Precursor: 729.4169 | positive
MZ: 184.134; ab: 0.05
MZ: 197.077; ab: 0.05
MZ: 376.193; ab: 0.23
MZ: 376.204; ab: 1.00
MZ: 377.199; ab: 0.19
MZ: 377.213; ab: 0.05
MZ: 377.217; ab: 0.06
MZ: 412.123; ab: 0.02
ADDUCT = [2M+Na]+
NEUTRAL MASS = 353.2137
FORMULA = C18H31N3O2S
FRAGMENTS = 184.134 C10H18NO2+
RDBE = 5
GROUPS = urea, morpholine, thiazole
SMILES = CC(C)CC1COCCN1C(=O)NCCc1nc(C(C)(C)C)cs1
INSTRUMENT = Bruker timsTOF Pro 2
COLLISION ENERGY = 60 eV
CCS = 266.8
